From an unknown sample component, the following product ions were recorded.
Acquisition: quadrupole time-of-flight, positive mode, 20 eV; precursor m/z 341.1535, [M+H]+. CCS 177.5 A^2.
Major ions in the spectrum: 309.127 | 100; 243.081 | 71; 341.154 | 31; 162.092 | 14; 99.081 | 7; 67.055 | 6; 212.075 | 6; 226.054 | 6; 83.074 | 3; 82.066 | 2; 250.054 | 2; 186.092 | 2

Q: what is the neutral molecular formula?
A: C16H24N2O4S
Q: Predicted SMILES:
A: CCN(C)C(=O)c1cccc(S(=O)(=O)NC2CCC2COC)c1
